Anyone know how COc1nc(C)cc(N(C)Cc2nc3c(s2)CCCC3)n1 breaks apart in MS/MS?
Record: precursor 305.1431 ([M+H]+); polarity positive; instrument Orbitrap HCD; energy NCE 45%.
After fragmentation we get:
m/z: 305.144 179.062 176.051 154.097 152.053 111.026 67.054
norm. int.: 0.05 0.07 0.13 0.56 1.00 0.04 0.03
ann: [C15H21N4OS+] - - [C7H12N3O+] [C8H10NS+] - -
